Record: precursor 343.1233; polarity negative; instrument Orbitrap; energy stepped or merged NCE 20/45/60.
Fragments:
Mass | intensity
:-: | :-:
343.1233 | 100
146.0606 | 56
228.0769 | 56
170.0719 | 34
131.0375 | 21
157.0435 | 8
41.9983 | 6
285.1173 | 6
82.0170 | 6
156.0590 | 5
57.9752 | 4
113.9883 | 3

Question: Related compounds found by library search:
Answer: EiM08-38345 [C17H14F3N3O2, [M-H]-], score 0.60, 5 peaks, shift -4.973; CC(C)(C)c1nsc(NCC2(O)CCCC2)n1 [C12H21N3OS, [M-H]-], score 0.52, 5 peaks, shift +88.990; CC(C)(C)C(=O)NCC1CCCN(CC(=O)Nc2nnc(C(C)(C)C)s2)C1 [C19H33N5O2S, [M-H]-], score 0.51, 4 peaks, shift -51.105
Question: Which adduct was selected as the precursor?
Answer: [M-H]-
Question: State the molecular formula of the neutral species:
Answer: C17H20N4O2S
Question: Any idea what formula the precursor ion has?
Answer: C17H19N4O2S-
Question: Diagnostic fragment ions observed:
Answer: 41.9983 = cyanate
Question: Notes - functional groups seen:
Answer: amide; benzene ring; indole
Question: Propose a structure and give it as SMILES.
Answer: CC(C)Cc1nnc(NC(=O)COc2cccc3c2ccn3C)s1
